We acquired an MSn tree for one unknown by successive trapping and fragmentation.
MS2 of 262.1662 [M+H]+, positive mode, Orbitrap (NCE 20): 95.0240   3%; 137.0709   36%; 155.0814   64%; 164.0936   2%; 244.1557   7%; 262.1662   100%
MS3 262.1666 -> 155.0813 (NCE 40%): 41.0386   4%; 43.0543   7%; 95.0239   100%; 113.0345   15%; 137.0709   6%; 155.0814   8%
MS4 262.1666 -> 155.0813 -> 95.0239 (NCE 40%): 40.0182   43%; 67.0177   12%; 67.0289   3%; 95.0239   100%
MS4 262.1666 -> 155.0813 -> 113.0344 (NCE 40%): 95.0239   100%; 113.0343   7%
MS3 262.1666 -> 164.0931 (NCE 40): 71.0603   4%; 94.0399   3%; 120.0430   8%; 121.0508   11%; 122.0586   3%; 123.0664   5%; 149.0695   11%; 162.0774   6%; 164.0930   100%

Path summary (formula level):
C13H20N5O+ -(C6H10O)-> C7H10N5+
{"formula": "C13H19N5O", "smiles": "CCc1nn(C)cc1NC(=O)c1ccn(C(C)C)n1"}
